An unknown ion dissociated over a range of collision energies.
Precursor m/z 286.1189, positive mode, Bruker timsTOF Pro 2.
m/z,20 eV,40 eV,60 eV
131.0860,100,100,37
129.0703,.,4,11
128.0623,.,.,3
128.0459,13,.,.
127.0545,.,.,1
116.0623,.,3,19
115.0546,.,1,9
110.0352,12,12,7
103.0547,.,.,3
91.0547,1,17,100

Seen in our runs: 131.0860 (C10H11+) tops the low-energy scan, 91.0547 (C7H7+) tops the high-energy scan.
adduct: [M+H]+
fragments: 131.0860 C10H11+; 129.0703 C10H9+; 128.0459 C4H6N3O2+; 116.0623 C9H8+; 110.0352 C4H4N3O+; 91.0547 C7H7+
formula: C15H15N3O3
smiles: O=C(O)c1n[nH]cc1NC(=O)C1CCCc2ccccc21
name: 4-(1,2,3,4-tetrahydronaphthalene-1-amido)-1H-pyrazole-3-carboxylic acid
